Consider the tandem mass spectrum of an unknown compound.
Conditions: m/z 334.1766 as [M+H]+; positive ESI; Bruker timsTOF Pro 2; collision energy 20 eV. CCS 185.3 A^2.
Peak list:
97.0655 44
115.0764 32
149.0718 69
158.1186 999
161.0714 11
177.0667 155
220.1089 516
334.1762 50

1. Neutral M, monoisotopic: 333.1689
2. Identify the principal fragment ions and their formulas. 220.1089 C11H14N3O2+; 177.0667 C9H9N2O2+; 158.1186 C8H16NO2+; 149.0718 C8H9N2O+; 97.0655 C6H9O+
3. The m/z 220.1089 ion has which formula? C11H14N3O2+
4. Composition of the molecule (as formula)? C17H23N3O4
5. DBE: 8
6. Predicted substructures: alcohol; methoxy; tertiary amine; benzene ring
7. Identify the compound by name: [4-({[3-(4-methoxyphenyl)-1,2,4-oxadiazol-5-yl]methyl}(methyl)amino)oxan-4-yl]methanol
8. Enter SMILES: COc1ccc(-c2noc(CN(C)C3(CO)CCOCC3)n2)cc1
